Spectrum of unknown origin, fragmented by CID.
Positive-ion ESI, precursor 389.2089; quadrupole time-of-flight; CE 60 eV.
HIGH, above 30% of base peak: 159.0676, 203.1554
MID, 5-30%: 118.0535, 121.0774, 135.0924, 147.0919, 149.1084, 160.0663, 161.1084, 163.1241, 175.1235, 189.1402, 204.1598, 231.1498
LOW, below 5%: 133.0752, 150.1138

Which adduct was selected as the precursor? [M+H]+
Q: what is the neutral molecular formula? C22H24N6O
Elucidated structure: c1nc(C2CCCCC2)n2c1CC(c1nc(-c3cnc4ccccn34)no1)CC2
